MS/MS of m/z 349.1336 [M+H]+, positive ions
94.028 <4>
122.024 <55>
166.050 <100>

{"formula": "C16H20N4O3S", "fragments": "166.050 C8H8NO3+, 122.024 C6H4NO2+, 94.028 C5H4NO+", "smiles": "Cc1csc(N2CCN(C(=O)c3cccnc3OCCO)CC2)n1", "instrument": "Bruker timsTOF Pro 2", "collision_energy": "40 eV", "ccs": "173.9"}
